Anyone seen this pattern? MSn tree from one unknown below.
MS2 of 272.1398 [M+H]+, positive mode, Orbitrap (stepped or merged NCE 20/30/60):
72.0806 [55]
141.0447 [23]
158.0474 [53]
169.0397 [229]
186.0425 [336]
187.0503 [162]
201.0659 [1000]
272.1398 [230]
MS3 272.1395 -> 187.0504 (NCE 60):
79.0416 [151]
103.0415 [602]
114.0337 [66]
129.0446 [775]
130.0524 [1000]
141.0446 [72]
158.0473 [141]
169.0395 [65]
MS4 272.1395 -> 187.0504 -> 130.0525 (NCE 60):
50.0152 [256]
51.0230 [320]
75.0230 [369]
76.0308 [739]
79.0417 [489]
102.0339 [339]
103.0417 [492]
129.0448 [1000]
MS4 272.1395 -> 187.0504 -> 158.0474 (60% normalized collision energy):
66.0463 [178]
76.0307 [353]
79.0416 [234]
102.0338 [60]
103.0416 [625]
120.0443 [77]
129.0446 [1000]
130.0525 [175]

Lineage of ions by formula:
C15H18N3O2+ -(C5H11N)-> C10H7N2O2+ -(C2HO2)-> C8H6N2+
C15H18N3O2+ -(C5H11N)-> C10H7N2O2+ -(CHO)-> C9H6N2O+
FORMULA: C15H17N3O2
SMILES: COc1ccc2cc(NC(=O)N3CCCC3)ccc2n1
